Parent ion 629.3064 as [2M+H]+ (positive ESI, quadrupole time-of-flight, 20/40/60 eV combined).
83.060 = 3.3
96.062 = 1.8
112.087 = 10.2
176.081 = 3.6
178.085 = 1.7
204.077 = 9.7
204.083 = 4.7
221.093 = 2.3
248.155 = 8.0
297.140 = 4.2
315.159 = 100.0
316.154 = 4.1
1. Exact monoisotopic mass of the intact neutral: 314.1491
2. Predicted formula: C15H18N6O2
3. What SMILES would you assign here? Cc1nc2cc(=O)[nH]n2c(C)c1CC(=O)NCCc1ncc[nH]1
